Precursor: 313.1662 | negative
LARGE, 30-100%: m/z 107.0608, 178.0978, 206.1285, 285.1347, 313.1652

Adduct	[M-H]-
Formula	C17H22N4O2
Fragments	285.1347 C15H17N4O2-, 178.0978 C9H12N3O-, 107.0608 C6H7N2-
Neutral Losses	C2H4 (ethylene) to 285.1347
Smiles	CCOc1ncccc1CNC(=O)C1CCc2nc(C)[nH]c2C1
Instrument	Orbitrap ID-X
Collision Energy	30% (normalized)
